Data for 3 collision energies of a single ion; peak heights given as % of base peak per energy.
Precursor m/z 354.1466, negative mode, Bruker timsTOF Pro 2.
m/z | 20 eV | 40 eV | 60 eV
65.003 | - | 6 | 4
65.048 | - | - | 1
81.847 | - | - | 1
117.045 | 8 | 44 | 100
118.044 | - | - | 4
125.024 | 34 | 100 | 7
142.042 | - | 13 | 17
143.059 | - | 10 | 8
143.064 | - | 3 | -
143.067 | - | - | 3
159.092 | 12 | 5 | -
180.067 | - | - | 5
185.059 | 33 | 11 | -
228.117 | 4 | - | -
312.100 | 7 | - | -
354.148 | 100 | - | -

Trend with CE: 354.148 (C19H20N3O4-) dominant early, 117.045 (C7H5N2-) dominant late.
Adduct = [M-H]-
Formula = C19H21N3O4
Smiles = COC(=O)c1coc(C(=O)NC(C)c2nc3ccccc3n2C(C)C)c1
